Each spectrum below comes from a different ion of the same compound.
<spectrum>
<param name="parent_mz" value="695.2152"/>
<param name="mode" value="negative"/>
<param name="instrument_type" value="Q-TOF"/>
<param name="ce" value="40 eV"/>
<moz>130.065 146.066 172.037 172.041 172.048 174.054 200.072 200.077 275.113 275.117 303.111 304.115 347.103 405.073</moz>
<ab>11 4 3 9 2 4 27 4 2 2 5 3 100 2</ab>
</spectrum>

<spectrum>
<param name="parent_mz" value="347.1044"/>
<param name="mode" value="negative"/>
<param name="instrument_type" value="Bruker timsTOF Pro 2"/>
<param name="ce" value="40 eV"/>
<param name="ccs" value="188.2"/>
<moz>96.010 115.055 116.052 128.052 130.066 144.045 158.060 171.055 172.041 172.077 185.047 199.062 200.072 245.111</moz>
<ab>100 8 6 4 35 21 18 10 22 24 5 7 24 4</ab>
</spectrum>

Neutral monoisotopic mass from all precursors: 348.1112 from 695.2152 as [2M-H]-; 348.1117 from 347.1044 as [M-H]-.
{"formula": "C20H16N2O4", "fragments": "from the [2M-H]- precursor, 347.103 C20H15N2O4-, 172.041 C10H6NO2-, 130.065 C9H8N-", "smiles": "O=C(O)C1Cc2ccccc2CN1C(=O)c1cc(-c2ccccc2)no1"}
